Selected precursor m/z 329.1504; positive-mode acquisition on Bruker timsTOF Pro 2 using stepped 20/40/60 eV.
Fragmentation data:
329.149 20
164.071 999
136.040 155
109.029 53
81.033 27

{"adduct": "[M+H]+", "fragments": "164.071 C9H10NO2+, 136.040 C7H6NO2+, 109.029 C6H5O2+", "formula": "C18H20N2O4", "rdbe": "10", "smiles": "COc1ccc(C)cc1NC(=O)CNc1cccc2c1OCCO2"}
